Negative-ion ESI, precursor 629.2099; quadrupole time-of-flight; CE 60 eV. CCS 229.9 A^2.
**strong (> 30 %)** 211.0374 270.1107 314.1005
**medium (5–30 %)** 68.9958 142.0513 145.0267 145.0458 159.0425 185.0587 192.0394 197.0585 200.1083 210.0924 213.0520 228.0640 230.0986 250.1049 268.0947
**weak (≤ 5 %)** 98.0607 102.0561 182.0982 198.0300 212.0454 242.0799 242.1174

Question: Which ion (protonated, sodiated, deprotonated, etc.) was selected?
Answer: [2M-H]-
Question: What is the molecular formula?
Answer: C15H16F3NO3
Question: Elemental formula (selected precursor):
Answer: C30H31F6N2O6-
Question: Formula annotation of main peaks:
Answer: 314.1005 C15H15F3NO3-; 270.1107 C14H15F3NO-; 250.1049 C14H14F2NO-; 211.0374 C11H6F3O-; 210.0924 C14H12NO-; 200.1083 C13H14NO-; 185.0587 C10H8F3-; 68.9958 CF3-
Question: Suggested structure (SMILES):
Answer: FC(F)(F)c1ccccc1C1CC1C(=O)N(C)C(C)C(=O)O
